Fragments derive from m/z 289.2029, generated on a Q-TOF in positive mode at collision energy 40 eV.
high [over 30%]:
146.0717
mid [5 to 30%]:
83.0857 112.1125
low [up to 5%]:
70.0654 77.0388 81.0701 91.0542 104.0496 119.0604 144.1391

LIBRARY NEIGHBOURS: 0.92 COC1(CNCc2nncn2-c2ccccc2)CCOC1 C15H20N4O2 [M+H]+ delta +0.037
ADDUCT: [M+H]+
CANDIDATE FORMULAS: C16H24N4O (+2.1 ppm), C14H29N2O2P (-3.6 ppm), C16H32S2 (+3.7 ppm), C9H21FN10 (+7.5 ppm); 9 CHNOPSFCl formulas within 10 ppm
FORMULA: C16H24N4O
DIAGNOSTIC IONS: 77.0388 = phenyl
SMILES: C(C(C)C)C(CNCc1nncn1-c1ccccc1)OC
